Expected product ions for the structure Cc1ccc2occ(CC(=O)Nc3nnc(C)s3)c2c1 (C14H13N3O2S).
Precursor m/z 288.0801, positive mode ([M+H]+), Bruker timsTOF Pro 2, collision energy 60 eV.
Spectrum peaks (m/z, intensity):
115.055 100 C9H7+
91.055 65 C7H7+
145.066 61 C10H9O+
142.008 38 C4H4N3OS+
116.029 31 C3H6N3S+
99.002 23 C3H3N2S+
117.071 20 C9H9+
75.003 18
100.981 14
69.010 14
106.066 12
77.040 7 C6H5+
104.050 7
134.061 7
79.055 5
74.007 4
102.047 4 C8H6+
85.970 3
89.040 3 C7H5+
160.039 3
